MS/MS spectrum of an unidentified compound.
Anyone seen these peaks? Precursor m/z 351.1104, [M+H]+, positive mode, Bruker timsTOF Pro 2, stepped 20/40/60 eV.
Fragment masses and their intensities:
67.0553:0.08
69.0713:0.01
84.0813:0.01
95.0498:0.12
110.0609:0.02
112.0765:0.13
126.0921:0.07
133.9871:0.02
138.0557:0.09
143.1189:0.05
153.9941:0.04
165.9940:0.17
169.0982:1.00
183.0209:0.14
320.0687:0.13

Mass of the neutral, [M+H]+ basis: 351.1104 - 1.0073 = 350.1031 Da
With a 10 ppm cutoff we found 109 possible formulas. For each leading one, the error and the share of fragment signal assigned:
C16H19N2O5P -0.1 ppm, 100%
C17H19ClN2O4 -0.6 ppm, 100%
C15H15FN4O5 +1.4 ppm, 100%
C13H17F3N4O2S +2.0 ppm, 100%
C13H17F3N4O2S or C16H19N2O5P? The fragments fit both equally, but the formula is C13H17F3N4O2S (+2.0 ppm, RDBE 6).
With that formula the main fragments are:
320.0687 C12H13F3N3O2S+, loss of methylamine (CH5N)
183.0209 C5H6F3N2S+, loss of C8H12N2O2
169.0982 C8H13N2O2+, loss of C5H5F3N2S
165.9940 C5H3F3NS+, loss of C8H15N3O2
143.1189 C7H15N2O+, loss of C6H3F3N2OS
138.0557 C7H8NO2+, loss of C6H10F3N3S
126.0921 C7H12NO+, loss of C6H6F3N3OS
112.0765 C6H10NO+, loss of C7H8F3N3OS
67.0553 C5H7+, loss of C8H11F3N4O2S
The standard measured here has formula C13H17F3N4O2S and structure CNC(=O)C1CCCC1NC(=O)NCc1nc(C(F)(F)F)cs1.
